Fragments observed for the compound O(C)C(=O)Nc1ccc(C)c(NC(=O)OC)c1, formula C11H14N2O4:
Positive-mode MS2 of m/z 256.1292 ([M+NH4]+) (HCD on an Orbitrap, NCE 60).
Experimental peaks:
TALL (> 30 %) at m/z 132.0442 [C8H6NO+], 147.0551 [C8H7N2O+], 175.0503 [C9H7N2O2+].
MEDIUM (5–30 %) at m/z 91.0539 [C7H7+], 92.0491, 104.0492 [C7H6N+], 120.0441 [C7H6NO+], 120.0805 [C8H10N+], 149.0470 [C8H7NO2+].
SHORT (≤ 5 %) at m/z 79.0538, 95.0488, 119.0601 [C7H7N2+], 121.0646, 148.0630 [C8H8N2O+], 150.0549 [C8H8NO2+], 160.0504, 164.0704 [C9H10NO2+].
